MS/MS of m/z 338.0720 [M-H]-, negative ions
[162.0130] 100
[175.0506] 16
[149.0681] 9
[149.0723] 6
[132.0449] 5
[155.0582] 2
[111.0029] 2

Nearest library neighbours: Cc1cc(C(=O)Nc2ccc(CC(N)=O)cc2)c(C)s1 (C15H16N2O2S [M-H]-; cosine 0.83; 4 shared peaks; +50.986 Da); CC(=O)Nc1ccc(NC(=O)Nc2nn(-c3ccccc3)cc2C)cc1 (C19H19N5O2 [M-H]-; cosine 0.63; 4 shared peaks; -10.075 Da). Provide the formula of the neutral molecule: C16H13N5O2S. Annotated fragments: 175.0506 C9H7N2O2-, 162.0130 C7H4N3S-, 149.0723 C8H9N2O-, 132.0449 C8H6NO-. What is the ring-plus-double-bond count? 13. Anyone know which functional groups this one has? amide; benzene ring; thiazole. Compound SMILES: Cc1ccc(C(N)=O)cc1NC(=O)c1csc(-c2cnccn2)n1. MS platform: Bruker timsTOF Pro 2. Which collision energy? 40 eV. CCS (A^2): 184.7.
